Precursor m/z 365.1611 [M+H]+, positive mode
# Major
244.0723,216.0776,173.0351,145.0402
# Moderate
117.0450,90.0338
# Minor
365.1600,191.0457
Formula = C20H20N4O3
Smiles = c1(NC(=O)CN(C)C(=O)c2n[nH]c(=O)c3ccccc23)cc(C)ccc1C
Instrument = Bruker timsTOF Pro 2
Collision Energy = stepped 20/40/60 eV
Ccs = 186.7
